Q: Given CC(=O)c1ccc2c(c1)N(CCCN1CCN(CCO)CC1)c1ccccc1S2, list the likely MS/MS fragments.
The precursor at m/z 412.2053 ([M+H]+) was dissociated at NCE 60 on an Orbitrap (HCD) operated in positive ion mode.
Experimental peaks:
strong (> 30 %): [70.065 [C4H8N+]	98.084 [C5H10N2+]	100.076 [C5H10NO+]	143.118 [C7H15N2O+]]
medium (5–30 %): [42.034 [C2H4N+]	56.049 [C3H6N+]	58.065 [C3H8N+]	84.081 [C5H10N+]	97.076 [C5H9N2+]	98.096 [C6H12N+]	113.107 [C6H13N2+]	128.094 [C6H12N2O+]	171.149 [C9H19N2O+]	222.091 [C15H12NO+]	239.076 [C15H13NS+]	254.063 [C15H12NOS+]]
